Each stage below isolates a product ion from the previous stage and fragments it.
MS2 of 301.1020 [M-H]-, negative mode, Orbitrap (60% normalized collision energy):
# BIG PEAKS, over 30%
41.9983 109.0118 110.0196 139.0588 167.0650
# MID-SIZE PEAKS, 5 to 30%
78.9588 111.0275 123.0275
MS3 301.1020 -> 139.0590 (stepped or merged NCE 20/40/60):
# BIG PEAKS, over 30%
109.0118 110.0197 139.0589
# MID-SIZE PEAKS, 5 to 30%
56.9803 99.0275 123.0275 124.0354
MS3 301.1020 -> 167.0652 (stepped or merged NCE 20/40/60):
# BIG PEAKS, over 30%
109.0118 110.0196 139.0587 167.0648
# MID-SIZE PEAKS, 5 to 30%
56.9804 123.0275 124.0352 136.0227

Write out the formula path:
C16H17N2O2S- -(C8H6O2)-> C8H11N2S-
formula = C16H18N2O2S
smiles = CCc1ccc(C(C)=NNC(=O)C(O)c2ccccc2)s1
